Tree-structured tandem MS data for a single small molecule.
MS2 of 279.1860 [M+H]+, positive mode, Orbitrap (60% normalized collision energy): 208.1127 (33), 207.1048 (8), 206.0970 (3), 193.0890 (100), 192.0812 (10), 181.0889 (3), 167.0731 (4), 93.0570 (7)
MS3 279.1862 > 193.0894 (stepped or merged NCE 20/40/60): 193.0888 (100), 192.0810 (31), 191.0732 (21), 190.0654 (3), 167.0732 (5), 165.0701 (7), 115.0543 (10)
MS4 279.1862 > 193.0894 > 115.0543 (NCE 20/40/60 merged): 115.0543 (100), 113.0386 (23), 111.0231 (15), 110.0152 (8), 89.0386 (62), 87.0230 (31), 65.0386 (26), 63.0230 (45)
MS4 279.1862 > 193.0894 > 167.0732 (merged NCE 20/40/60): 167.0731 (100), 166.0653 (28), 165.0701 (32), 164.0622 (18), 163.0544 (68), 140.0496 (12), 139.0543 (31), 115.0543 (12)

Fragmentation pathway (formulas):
C19H23N2+ -(C5H12N)-> C14H11N+ -(C5H4N)-> C9H7+
C19H23N2+ -(C5H12N)-> C14H11N+ -(C2H2)-> C12H9N+
{"formula": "C19H22N2", "class": "Styrenes", "smiles": "Cc1ccc(C(=CCN2CCCC2)c2ccccn2)cc1", "name": "triprolidine"}
